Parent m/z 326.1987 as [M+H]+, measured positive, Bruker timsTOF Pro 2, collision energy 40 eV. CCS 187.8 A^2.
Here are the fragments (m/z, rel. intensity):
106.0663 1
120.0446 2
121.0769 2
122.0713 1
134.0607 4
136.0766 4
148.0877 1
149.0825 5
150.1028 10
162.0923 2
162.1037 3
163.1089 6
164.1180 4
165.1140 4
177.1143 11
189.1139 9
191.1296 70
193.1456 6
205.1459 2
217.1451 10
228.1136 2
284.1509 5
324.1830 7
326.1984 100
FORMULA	C18H23N5O
SMILES	Oc1ccc(N2CCN(c3cc(N4CCCC4)ncn3)CC2)cc1
